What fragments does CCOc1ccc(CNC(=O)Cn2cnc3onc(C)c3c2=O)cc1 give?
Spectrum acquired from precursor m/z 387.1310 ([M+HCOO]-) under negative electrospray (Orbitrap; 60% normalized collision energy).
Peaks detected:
{41.9980, 11} CNO-
{44.9976, 21}
{65.9979, 69}
{82.0166, 28}
{83.0244, 11}
{107.0119, 18} C4HN3O-
{121.0036, 51} C5HN2O2-
{123.0193, 36}
{149.0222, 100} C6H3N3O2-
{150.0300, 81} C6H4N3O2-
{164.0457, 12} C7H6N3O2-
{181.0119, 39}
